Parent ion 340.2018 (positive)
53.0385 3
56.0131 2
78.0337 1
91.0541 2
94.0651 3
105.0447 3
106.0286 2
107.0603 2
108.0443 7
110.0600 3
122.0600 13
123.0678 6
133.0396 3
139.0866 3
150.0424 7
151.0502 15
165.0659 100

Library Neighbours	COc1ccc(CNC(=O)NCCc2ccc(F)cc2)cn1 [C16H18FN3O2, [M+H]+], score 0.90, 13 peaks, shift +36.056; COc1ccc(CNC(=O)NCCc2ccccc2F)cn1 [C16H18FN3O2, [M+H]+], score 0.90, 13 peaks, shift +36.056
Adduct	[M+H]+
Formula	C20H25N3O2
Fragments	165.0659 C8H9N2O2+; 151.0502 C7H7N2O2+; 150.0424 C7H6N2O2+; 133.0396 C7H5N2O+; 123.0678 C7H9NO+; 122.0600 C7H8NO+; 110.0600 C6H8NO+; 108.0443 C6H6NO+
Smiles	COc1ccc(CNC(=O)NC2CCC(c3ccccc3)CC2)cn1
Instrument	Orbitrap ID-X
Collision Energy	60% (normalized)
